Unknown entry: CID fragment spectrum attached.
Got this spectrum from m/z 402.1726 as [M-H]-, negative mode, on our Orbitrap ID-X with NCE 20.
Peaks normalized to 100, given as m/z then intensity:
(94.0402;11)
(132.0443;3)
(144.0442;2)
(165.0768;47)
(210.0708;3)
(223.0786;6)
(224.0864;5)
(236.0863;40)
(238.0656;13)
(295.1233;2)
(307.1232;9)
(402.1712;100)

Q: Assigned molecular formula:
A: C23H22FN5O
Q: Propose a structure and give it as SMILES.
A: O=C(CCNc1ncccn1)NCC(c1ccc(F)cc1)c1c[nH]c2ccccc12
